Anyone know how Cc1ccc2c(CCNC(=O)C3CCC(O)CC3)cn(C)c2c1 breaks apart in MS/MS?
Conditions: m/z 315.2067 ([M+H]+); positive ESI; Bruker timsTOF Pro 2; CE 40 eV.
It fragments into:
+++ (> 30 %)	172.113 [C12H14N+]
++ (5–30 %)	157.089 [C11H11N+] / 81.070 [C6H9+]
+ (≤ 5 %)	131.081 / 156.082 [C11H10N+]
Collision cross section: 178.0
